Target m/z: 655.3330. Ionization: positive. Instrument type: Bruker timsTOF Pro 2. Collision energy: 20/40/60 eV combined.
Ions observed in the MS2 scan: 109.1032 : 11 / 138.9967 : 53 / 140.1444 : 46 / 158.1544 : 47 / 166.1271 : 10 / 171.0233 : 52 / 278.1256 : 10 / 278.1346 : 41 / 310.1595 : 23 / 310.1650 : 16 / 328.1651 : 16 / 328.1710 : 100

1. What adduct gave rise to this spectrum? [2M+H]+
2. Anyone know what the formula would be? C15H25N3O3S
3. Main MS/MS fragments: 158.1544 C9H20NO+; 140.1444 C9H18N+; 138.9967 C5H3N2OS+
4. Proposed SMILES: COCc1csc(NC(=O)N(C)CC2(O)CCCCCC2)n1
